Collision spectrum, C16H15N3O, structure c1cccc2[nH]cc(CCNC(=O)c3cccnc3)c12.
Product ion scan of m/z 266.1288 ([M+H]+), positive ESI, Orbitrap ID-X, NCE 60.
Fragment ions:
mz,intensity,formula
78.0336,116,C5H4N+
96.0441,98,
106.0285,136,C6H4NO+
117.0697,218,
123.0550,128,C6H7N2O+
135.0552,101,C7H7N2O+
143.0728,162,C10H9N+
144.0807,999,C10H10N+
